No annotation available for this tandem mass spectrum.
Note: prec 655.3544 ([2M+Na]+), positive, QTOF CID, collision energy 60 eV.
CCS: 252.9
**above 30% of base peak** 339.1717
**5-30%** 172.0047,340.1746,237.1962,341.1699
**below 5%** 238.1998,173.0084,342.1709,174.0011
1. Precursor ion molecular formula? C30H56N4NaO6S2+
2. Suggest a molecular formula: C15H28N2O3S
3. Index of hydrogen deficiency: 3
4. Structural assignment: CS(=O)(=O)CCNC(=O)N1CCCC1CC1CCCCC1
5. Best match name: 2-(cyclohexylmethyl)-N-(2-methanesulfonylethyl)pyrrolidine-1-carboxamide
